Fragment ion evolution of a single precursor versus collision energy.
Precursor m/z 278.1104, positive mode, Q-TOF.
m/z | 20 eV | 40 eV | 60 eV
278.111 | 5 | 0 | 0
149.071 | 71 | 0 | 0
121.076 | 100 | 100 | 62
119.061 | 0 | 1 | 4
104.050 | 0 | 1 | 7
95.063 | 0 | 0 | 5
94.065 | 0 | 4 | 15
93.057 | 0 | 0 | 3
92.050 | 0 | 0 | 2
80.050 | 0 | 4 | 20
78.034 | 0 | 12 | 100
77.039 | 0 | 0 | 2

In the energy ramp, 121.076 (C7H9N2+) starts as the base peak and 78.034 (C5H4N+) ends as it.
Question: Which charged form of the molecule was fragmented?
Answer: [M+H]+
Question: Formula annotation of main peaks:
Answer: 149.071 C8H9N2O+, 121.076 C7H9N2+, 80.050 C5H6N+, 78.034 C5H4N+
Question: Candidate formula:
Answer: C14H13F2N3O
Question: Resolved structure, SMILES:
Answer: CN(CC(=O)Nc1cc(F)cc(F)c1)c1ccccn1
